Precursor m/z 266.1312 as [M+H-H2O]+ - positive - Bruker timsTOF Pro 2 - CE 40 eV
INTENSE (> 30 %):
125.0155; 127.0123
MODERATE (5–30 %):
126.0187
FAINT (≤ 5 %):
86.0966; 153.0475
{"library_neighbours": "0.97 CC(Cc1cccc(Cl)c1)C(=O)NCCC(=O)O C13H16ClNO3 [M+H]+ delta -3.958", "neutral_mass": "283.1339", "formula": "C15H22ClNO2", "diagnostic_ions": "125.0155 = chlorobenzyl", "smiles": "OCC(C)(C)CNC(=O)C(C)Cc1cccc(Cl)c1"}
